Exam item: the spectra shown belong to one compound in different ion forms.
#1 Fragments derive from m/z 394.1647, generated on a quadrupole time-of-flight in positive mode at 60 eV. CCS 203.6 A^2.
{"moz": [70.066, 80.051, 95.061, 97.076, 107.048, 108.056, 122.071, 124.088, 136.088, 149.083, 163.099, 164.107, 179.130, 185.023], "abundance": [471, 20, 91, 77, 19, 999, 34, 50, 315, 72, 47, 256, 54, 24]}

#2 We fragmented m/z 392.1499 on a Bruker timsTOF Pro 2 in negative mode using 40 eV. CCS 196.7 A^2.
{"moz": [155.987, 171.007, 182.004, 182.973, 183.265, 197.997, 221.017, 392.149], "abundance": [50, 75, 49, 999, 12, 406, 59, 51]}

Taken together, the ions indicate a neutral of 393.1574 from 394.1647 as [M+H]+, 393.1572 from 392.1499 as [M-H]-.
FORMULA	C18H24ClN5O3
FRAGMENTS	from the [M-H]- precursor, 197.997 C8H5ClNO3-
SMILES	COc1cc(NC(=O)CN2CCN(c3cnn(C)c3)CC2)c(OC)cc1Cl
